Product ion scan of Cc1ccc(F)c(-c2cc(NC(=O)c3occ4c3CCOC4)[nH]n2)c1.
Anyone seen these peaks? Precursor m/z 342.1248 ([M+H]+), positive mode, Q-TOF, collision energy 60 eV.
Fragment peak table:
strong [>30%] at m/z 77.0390 104.0502 109.0457 116.0505 121.0293 143.0612 148.0567 149.0578 151.0393 155.0489 155.0615 183.0433 218.0733.
medium [5-30%] at m/z 93.0343 95.0498 115.0551 123.0613 171.0584 224.0756.
CCS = 183.0
